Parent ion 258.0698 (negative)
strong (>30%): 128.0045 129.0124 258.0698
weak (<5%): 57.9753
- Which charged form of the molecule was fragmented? [M-H]-
- What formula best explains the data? C13H13N3OS
- Assigned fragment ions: 129.0124 C4H5N2OS-; 128.0045 C4H4N2OS-; 57.9753 CNS-
- How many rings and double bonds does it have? 9
- Which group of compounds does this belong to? Organic acids and derivatives > Carboxylic acids and derivatives > Amino acids, peptides, and analogues
- Compound: Necrostatin-1
- Can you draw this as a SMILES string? c1ccc2c(CC3NC(=S)N(C)C3=O)c[nH]c2c1
- Which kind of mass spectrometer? Orbitrap ID-X
- Collision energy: 20% (normalized)
